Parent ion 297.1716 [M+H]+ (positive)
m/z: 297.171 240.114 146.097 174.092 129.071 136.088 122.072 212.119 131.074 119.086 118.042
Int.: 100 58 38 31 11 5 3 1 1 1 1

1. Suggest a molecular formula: C17H20N4O
2. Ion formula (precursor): C17H21N4O+
3. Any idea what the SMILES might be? Cc1ccnc(N(C)Cc2ccc(C(=O)NC3CC3)cc2)n1
4. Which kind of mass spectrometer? Bruker timsTOF Pro 2
5. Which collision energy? 20 eV
6. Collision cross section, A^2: 179.2
